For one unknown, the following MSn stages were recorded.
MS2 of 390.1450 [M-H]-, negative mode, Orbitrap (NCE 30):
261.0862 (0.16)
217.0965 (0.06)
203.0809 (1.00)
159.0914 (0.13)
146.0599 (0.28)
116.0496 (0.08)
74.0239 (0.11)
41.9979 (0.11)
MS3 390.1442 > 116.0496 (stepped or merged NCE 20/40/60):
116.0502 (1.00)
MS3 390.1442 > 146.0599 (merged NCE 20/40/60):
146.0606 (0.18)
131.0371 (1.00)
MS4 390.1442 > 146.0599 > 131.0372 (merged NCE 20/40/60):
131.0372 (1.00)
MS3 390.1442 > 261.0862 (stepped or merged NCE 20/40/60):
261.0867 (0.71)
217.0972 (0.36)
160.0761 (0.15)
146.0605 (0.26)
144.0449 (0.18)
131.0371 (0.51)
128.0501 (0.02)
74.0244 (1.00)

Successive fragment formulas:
C22H20N3O4- -(C14H14N2O4)-> C8H6N-
C22H20N3O4- -(C9H7N)-> C13H13N2O4-
1. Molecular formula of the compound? C22H21N3O4
2. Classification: Organic acids and derivatives / Carboxylic acids and derivatives
3. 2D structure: COc1ccc2c(ccn2CC(=O)NC(Cc2c[nH]c3ccccc23)C(=O)O)c1
